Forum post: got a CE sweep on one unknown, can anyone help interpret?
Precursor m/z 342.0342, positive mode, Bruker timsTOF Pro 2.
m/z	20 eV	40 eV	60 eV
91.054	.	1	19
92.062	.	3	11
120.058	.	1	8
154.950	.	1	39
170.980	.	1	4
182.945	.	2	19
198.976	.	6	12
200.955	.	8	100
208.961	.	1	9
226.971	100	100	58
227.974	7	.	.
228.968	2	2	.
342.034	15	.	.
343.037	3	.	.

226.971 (C9H8BrO2+) is most intense at low collision energy but is overtaken by 200.955 (C7H6BrO2+) at high collision energy.
ADDUCT: [M+H]+
FORMULA: C14H16BrNO4
SMILES: O=C(O)C1CCN(Cc2cc3c(cc2Br)OCCO3)C1
